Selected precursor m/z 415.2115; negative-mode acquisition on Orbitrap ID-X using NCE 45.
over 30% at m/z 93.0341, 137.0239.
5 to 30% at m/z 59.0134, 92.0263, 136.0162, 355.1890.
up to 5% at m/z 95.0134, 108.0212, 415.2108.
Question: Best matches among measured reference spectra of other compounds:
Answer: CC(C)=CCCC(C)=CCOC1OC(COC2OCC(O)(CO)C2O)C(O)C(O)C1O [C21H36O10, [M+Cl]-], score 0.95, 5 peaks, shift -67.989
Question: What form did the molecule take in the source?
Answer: [M-H]-
Question: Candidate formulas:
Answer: C19H33ClN4O4 (-0.6 ppm), C10H26F6N10O (-1.8 ppm), C24H32O6 (-2.7 ppm), C16H34ClFN4O5 (-3.4 ppm), C17H32N6O4S (-4.3 ppm); 50 CHNOPSFCl formulas within 5 ppm
Question: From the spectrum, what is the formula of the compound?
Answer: C24H32O6
Question: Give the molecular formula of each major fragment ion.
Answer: 355.1890 C22H27O4-, 137.0239 C7H5O3-, 136.0162 C7H4O3-, 93.0341 C6H5O-, 92.0263 C6H4O-, 59.0134 C2H3O2-
Question: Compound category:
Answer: Sesquiterpenoids
Question: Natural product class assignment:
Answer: Terpenoids > Sesquiterpenoids > Daucane sesquiterpenoids
Question: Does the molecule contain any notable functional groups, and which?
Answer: ester; phenol; alcohol; benzene ring
Question: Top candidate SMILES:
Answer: CC(=O)OC1CC(O)(C(C)C)C2C(OC(=O)c3ccc(O)cc3)CC(C)=CCC12C
Question: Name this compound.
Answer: 8-Daucene-2,4,6-triol, O-(4-Hydroxybenzoyl), 2-Ac
Question: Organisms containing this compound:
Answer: Ferula communis
